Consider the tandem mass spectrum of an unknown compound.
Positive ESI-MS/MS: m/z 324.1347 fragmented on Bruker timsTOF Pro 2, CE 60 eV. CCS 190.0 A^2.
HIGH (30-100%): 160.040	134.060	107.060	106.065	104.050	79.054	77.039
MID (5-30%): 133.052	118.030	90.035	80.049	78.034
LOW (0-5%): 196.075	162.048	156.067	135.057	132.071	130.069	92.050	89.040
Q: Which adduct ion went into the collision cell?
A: [M+H]+
Q: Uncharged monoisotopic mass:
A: 323.1270
Q: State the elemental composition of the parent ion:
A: C18H18N3O3+
Q: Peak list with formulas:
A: 160.040 C9H6NO2+, 134.060 C8H8NO+, 133.052 C8H7NO+, 107.060 C6H7N2+, 106.065 C7H8N+, 104.050 C7H6N+, 79.054 C6H7+, 77.039 C6H5+
Q: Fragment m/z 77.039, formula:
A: C6H5+
Q: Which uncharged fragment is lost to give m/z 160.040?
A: C9H12N2O
Q: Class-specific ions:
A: 77.039 = phenyl
Q: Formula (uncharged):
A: C18H17N3O3
Q: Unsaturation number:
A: 12
Q: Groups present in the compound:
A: amide; benzene ring; pyridine; furan
Q: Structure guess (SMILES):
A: O=C(CC)Nc1ccc(NC(=O)c2cc3nc(C)ccc3o2)cc1
